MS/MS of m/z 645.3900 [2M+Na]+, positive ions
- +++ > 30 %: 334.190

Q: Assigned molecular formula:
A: C19H25N3O
Q: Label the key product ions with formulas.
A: 334.190 C19H25N3NaO+
Q: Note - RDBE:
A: 9
Q: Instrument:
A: Bruker timsTOF Pro 2
Q: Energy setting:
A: 40 eV
Q: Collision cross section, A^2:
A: 264.4
